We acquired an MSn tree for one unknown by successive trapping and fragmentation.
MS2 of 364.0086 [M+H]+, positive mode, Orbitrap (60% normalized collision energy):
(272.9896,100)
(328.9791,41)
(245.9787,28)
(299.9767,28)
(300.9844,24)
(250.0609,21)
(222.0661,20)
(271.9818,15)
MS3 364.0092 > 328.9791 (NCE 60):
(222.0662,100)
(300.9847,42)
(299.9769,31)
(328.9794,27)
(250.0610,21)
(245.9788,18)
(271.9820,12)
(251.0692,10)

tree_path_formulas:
C15H12BrFN3O2+ -(CH4F)-> C14H8BrN3O2+
1. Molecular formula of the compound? C15H11BrFN3O2
2. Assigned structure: COc1cc2c(Nc3ccc(Br)cc3F)ncnc2cc1O
